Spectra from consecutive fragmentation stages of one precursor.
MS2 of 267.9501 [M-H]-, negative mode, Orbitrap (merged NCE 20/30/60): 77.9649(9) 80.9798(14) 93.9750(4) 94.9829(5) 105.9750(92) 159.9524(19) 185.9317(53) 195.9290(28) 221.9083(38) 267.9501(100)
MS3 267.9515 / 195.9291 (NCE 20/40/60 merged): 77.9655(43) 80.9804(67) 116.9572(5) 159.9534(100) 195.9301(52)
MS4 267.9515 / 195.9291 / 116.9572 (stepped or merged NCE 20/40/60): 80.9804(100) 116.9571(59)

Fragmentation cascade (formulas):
C7H7ClNO4S2-, minus C3H4O2 gives C4H3ClNO2S2-, minus HNO2S gives C4H2ClS-
Which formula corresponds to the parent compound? C7H8ClNO4S2
Any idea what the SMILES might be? CCOC(=O)NS(=O)(=O)c1ccc(Cl)s1
